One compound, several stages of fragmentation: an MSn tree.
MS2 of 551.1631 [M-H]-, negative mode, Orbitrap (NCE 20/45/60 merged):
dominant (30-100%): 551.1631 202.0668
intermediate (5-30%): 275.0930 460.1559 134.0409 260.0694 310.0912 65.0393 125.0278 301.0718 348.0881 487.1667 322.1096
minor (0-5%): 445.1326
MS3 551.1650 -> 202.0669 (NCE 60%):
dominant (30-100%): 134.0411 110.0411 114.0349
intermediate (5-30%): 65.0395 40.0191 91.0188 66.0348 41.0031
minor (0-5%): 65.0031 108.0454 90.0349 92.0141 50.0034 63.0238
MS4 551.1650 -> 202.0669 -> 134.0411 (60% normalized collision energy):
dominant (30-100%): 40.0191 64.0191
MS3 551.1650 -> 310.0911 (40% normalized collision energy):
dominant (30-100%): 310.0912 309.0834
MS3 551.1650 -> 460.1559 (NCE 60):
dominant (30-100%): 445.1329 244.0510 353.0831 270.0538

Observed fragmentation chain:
C30H21F2N6O3- -(C18H12FN5O2)-> C12H9FNO-
Formula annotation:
C30H22F2N6O3
What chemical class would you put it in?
Benzenoids > Benzene and substituted derivatives > Anilides
Which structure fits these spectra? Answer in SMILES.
Cc1ccc(C(=O)Nc2ccc(Oc3cc4cnn(C)c4cc3-c3cn[nH]c3)c(F)c2)c(=O)n1-c1ccc(F)cc1
Assigned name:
Merestinib
